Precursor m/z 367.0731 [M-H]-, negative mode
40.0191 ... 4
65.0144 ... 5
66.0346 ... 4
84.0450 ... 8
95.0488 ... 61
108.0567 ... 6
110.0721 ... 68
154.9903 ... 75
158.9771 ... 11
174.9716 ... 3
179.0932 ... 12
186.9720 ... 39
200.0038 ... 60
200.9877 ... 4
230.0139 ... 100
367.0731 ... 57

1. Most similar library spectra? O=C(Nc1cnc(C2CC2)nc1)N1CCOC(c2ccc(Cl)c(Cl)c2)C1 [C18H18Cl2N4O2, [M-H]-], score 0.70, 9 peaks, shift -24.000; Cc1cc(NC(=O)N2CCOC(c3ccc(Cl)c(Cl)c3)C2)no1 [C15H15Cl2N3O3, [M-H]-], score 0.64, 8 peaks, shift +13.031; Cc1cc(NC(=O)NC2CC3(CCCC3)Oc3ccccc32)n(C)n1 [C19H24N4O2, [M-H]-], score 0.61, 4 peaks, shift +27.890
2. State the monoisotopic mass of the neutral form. 368.0807
3. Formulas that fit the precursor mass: C16H18Cl2N4O2 (-0.8 ppm), C12H16ClF3N6S (+1.6 ppm), C18H19F2O2PS (-2.1 ppm), C18H16F3O3P (+4.0 ppm); 78 CHNOPSFCl formulas within 5 ppm
4. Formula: C16H18Cl2N4O2
5. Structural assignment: Cc1cc(NC(=O)N2CCOC(c3ccc(Cl)c(Cl)c3)C2)n(C)n1
6. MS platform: Orbitrap ID-X, MSn scans merged into one pseudo-MS2
7. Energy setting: merged NCE 20/30/40/60
